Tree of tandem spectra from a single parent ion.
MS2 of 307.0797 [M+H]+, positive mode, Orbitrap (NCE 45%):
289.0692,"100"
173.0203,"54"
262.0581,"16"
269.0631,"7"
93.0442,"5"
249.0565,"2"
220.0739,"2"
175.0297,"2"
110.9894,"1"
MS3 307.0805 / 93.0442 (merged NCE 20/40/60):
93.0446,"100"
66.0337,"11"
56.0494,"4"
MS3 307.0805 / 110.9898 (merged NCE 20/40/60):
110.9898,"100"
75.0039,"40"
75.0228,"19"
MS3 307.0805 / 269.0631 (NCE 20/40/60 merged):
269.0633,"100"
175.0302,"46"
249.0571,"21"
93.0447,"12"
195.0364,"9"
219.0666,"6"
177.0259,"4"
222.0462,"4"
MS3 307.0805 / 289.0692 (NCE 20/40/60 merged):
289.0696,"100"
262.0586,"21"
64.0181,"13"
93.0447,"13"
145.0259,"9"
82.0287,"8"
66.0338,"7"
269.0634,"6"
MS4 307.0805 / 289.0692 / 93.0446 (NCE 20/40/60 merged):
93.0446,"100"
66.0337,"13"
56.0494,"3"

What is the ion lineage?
C14H10F3N4O+, minus FH3O gives C14H7F2N4+
C14H10F3N4O+, minus H2O gives C14H8F3N4+
{"formula": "C14H9F3N4O", "name": "N-{[1,2,4]TRIAZOLO[4,3-A]PYRIDIN-8-YL}-3-(TRIFLUOROMETHYL)BENZAMIDE", "smiles": "O=C(Nc1cccn2cnnc12)c1cccc(C(F)(F)F)c1"}
